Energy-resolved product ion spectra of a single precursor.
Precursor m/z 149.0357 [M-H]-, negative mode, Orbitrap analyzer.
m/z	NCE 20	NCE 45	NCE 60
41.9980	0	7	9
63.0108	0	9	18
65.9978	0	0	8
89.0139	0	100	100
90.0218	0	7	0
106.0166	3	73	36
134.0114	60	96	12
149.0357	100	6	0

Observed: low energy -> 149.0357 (C7H5N2O2-) base peak; high energy -> 89.0139 (C5HN2-) base peak.
- Formula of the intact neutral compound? C7H6N2O2
- What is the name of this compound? 3-Pyridinecarbonitrile, 1,2-dihydro-4-methoxy-2-oxo-
- SMILES: c1(=O)[nH]ccc(OC)c1C#N
- Give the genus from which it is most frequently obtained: Ricinus
